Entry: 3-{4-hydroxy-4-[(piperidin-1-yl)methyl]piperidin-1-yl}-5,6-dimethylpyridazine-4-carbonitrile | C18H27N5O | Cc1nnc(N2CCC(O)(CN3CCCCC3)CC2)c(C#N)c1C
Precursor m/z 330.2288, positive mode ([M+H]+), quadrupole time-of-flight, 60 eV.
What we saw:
Mass | Abundance | assignment
77.038 | 72 | 
79.054 | 38 | C6H7+
84.081 | 21 | C5H10N+
94.065 | 29 | C6H8N+
98.097 | 20 | C6H12N+
105.045 | 18 | C6H5N2+
132.056 | 22 | C7H6N3+
134.071 | 27 | C7H8N3+
138.128 | 19 | C9H16N+
144.056 | 19 | C8H6N3+
149.083 | 100 | C7H9N4+
161.083 | 65 | C8H9N4+
170.073 | 25 | C10H8N3+
171.078 | 40 | 
184.089 | 19 | C11H10N3+
185.083 | 46 | C10H9N4+
199.098 | 23 | C11H11N4+
211.098 | 22 | C12H11N4+
212.105 | 17 | 
227.128 | 17 | C13H15N4+
Collision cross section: 184.4
